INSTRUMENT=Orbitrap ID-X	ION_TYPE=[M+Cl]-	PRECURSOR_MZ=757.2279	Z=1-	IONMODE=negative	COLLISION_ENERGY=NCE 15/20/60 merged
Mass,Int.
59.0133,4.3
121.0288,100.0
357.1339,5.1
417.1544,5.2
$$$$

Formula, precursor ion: C38H42ClO14-
Which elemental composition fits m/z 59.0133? C2H3O2-
Determine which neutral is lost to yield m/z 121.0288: C31H37ClO12
Formula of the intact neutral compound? C38H42O14
Is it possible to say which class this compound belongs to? Carboxylic acids and derivatives
Which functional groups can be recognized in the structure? ester, ketone, alcohol, benzene ring, epoxide
What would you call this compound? Kansuinine B
Structural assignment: C=C1C(OC(=O)c2ccccc2)C(O)C(=O)C(C)(C)C2OC2C(C)C(=O)C2(OC(C)=O)C(C1OC(=O)c1ccccc1)C(OC(C)=O)C(C)(O)C2O
